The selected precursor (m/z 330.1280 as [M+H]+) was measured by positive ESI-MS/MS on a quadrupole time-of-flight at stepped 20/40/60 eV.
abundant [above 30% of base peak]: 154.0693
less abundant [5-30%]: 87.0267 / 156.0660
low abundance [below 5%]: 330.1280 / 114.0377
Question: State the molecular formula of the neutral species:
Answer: C17H19N3O2S
Question: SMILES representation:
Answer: Cc1nc(C(C)(C)NC(=O)Cc2noc3ccccc23)sc1C
Question: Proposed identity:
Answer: 2-(1,2-benzoxazol-3-yl)-N-[2-(4,5-dimethyl-1,3-thiazol-2-yl)propan-2-yl]acetamide
